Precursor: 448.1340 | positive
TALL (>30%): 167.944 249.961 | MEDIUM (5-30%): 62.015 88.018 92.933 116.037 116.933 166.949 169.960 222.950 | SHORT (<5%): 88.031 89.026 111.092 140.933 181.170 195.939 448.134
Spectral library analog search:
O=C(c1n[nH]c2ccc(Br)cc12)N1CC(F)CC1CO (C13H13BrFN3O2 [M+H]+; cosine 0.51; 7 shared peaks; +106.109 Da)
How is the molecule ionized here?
[M+H]+
Give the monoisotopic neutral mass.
447.1270
Molecular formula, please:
C20H26BrN5O2
Groups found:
amide, benzene ring, piperidine, aryl bromide
What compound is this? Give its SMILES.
CCCC(C)NC(=O)C1CCCN(C(=O)c2ccc(Br)cc2-n2cncn2)C1
Which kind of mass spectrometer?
Orbitrap ID-X, MSn scans merged into one pseudo-MS2
Which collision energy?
merged NCE 20/30/40/60
